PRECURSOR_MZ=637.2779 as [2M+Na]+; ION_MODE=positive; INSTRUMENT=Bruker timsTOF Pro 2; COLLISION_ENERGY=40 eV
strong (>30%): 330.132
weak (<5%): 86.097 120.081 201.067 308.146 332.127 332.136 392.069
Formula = C17H17N5O
Fragments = 330.132 C17H17N5NaO+
Smiles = O=C(NCc1nnc2n1CCCC2)c1nccc2ccccc12
